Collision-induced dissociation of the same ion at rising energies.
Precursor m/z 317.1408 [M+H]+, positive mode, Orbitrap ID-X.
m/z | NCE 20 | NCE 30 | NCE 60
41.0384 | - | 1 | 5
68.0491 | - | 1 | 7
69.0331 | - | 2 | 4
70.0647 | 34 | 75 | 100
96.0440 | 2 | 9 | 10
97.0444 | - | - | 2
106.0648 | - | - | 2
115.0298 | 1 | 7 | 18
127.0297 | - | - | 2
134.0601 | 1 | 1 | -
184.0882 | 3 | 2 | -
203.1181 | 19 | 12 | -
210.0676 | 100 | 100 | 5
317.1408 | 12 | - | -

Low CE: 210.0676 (C9H9FN3O2+) most intense. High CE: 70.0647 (C4H8N+) most intense.
1. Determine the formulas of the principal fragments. 210.0676 C9H9FN3O2+, 203.1181 C12H15N2O+, 115.0298 C4H4FN2O+, 96.0440 C5H6NO+, 70.0647 C4H8N+
2. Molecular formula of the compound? C16H17FN4O2
3. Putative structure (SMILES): Cc1ccc(NC(=O)N2CCC(Oc3ncc(F)cn3)C2)cc1
